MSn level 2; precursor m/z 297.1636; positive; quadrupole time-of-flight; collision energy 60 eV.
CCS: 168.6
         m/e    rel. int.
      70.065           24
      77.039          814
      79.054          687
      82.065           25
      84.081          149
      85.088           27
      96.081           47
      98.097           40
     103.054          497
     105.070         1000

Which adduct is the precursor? [M+H]+
Exact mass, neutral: 296.1558
From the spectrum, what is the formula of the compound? C15H24N2O2S
Report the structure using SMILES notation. CNCC1CCN(S(=O)(=O)c2ccc(C)cc2C)CC1
